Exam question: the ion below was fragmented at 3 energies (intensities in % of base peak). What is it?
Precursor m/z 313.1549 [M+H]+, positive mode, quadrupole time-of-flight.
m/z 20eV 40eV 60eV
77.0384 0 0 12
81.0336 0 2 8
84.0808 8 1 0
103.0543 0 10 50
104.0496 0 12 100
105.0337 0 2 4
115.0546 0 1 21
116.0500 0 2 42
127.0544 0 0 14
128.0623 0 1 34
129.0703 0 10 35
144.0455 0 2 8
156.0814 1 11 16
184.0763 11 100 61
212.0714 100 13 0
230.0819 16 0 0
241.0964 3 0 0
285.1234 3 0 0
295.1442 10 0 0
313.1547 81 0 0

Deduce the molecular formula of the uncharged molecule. C18H20N2O3. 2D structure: N1(C(=O)c2nc(-c3ccccc3)oc2C2CC2)CCC(O)CC1. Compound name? 1-(5-cyclopropyl-2-phenyl-1,3-oxazole-4-carbonyl)piperidin-4-ol.
